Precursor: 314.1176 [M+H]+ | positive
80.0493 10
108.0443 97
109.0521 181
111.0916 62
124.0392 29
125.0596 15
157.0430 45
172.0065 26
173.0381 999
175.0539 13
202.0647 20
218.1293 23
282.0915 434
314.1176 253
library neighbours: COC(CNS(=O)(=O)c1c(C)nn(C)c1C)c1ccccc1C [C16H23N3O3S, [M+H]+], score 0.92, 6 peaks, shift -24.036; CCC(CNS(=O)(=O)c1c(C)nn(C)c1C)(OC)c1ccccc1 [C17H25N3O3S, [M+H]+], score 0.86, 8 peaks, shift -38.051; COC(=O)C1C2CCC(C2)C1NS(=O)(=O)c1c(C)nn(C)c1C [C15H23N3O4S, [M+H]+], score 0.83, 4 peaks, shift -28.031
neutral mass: 313.1096
formula: C13H19N3O4S
neutral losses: CH4O (methanol) to 282.0915
groups: methoxy; sulfonamide; furan; pyrazole
smiles: COC(CNS(=O)(=O)c1c(C)nn(C)c1C)c1ccco1
instrument: Orbitrap ID-X
collision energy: NCE 15
